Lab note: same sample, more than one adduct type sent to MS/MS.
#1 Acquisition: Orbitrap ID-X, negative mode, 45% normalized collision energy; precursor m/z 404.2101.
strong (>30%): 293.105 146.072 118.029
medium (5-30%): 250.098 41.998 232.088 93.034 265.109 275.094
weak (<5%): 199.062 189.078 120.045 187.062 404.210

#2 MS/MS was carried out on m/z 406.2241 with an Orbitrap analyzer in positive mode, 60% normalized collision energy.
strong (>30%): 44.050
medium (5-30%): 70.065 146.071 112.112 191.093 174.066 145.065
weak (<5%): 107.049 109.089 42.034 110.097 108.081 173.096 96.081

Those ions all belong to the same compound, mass 405.2174 from 404.2101 as [M-H]-; 405.2168 from 406.2241 as [M+H]+.
1. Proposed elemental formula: C23H27N5O2
2. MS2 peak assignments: from the [M+H]+ precursor, 191.093 C9H11N4O+, 146.071 C8H8N3+, 112.112 C7H14N+, 70.065 C4H8N+, 44.050 C2H6N+
3. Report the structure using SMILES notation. C1(NC(=O)c2cc(C)nc3n[nH]c(C)c23)CC2(CCN(C)CC2)Oc2ccccc21
